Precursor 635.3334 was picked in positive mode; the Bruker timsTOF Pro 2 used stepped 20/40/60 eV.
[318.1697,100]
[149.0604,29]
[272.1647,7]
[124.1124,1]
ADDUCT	[2M+H]+
NEUTRAL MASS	317.1627
FORMULA	C18H23NO4
SMILES	CCOc1cccc(C(=O)N2CC3CCCCC3(C(=O)O)C2)c1
NAME	rac-(3aR,7aR)-2-(3-ethoxybenzoyl)-octahydro-1H-isoindole-3a-carboxylic acid
